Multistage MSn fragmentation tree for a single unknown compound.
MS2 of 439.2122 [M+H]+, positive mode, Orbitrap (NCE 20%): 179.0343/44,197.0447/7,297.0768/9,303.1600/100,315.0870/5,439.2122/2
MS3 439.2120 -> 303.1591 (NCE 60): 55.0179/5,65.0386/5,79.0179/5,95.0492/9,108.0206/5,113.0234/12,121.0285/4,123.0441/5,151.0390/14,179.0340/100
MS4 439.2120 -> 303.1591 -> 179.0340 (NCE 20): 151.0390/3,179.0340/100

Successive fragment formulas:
C26H31O6+ -(C8H8O2)-> C18H23O4+ -(C9H16)-> C9H7O4+
{"formula": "C26H30O6", "class": "Flavonoids / Flavans", "smiles": "C=C(C)C(CC=C(C)C)Cc1c(O)cc(OC)c2c1OC(c1ccc(O)cc1O)CC2=O", "name": "Kurarinone"}
